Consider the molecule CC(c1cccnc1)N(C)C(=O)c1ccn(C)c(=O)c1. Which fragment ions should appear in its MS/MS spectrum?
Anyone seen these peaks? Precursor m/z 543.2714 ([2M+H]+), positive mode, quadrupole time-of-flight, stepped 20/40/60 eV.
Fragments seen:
# above 30% of base peak
151.0764; 272.1408
# 5-30%
167.0841
# below 5%
82.0627; 106.0662; 135.0930; 167.0815
CCS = 222.0
